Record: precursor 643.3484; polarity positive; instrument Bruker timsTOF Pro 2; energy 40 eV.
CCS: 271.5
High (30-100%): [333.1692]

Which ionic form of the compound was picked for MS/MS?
[2M+Na]+
What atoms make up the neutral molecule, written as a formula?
C18H22N4O
Major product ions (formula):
333.1692 C18H22N4NaO+
